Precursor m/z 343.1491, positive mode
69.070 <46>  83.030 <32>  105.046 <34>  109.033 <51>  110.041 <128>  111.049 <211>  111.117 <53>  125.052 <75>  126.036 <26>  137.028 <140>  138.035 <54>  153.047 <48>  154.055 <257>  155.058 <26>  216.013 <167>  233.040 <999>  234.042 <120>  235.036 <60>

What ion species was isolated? [M+H]+. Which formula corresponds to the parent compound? C16H23FN2O3S. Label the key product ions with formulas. 216.013 C8H7FNO3S+, 125.052 C6H6FN2+, 111.117 C8H15+, 110.041 C6H5FN+, 69.070 C5H9+. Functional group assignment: amide, aniline nitrogen, sulfonamide, benzene ring, aryl fluoride. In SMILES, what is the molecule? CC1(NC(=O)c2ccc(F)c(NS(C)(=O)=O)c2)CCCCCC1. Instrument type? Bruker timsTOF Pro 2. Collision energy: stepped 20/40/60 eV. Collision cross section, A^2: 181.9.
